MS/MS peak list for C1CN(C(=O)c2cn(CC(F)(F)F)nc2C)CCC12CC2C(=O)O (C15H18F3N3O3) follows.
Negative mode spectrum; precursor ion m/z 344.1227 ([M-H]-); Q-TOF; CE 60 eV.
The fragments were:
productMz <- c(68.9966, 75.0241, 91.0327, 95.0311, 103.0298, 109.0013, 115.0372, 118.0303, 122.0212, 123.0349, 123.0376, 143.0414, 144.0466, 162.1067, 163.0497, 219.0921, 219.0971, 239.0972, 240.1052, 259.1059)
intensity <- c(100, 5, 3, 7, 10, 5, 4, 4, 6, 8, 2, 4, 4, 2, 36, 8, 2, 2, 2, 3)
Collision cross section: 175.1
